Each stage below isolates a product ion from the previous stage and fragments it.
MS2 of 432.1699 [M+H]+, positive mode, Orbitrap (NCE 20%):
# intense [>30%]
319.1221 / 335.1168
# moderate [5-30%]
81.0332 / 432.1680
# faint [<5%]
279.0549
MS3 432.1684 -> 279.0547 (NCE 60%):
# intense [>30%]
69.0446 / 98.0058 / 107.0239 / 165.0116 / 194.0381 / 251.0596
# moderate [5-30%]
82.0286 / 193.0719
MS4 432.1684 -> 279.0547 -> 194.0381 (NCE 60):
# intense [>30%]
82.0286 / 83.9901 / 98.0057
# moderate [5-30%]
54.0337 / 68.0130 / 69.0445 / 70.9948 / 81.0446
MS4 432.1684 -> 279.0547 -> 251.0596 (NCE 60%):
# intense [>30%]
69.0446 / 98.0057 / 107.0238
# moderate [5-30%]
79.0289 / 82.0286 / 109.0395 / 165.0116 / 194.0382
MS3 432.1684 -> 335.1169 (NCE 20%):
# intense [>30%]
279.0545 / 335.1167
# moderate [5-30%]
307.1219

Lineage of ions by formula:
C20H26N5O4S+ -(C9H15NO)-> C11H11N4O3S+ -(CO)-> C10H11N4O2S+
C20H26N5O4S+ -(C5H7NO)-> C15H19N4O3S+
Formula: C20H25N5O4S
Smiles: Cn1c(=O)c2c(SCC(=O)NCc3ccco3)nc(CC(C)(C)C)nc2n(C)c1=O
